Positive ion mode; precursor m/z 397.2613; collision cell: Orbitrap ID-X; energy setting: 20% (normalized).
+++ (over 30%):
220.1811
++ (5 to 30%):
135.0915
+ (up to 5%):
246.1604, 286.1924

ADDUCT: [M+H]+
FORMULA: C23H32N4O2
FRAGMENTS: 220.1811 C13H22N3+; 135.0915 C8H11N2+
SMILES: COc1ccc(CCNC(=O)N(Cc2cc(C3CC3)n(C)n2)C2CCCC2)cc1
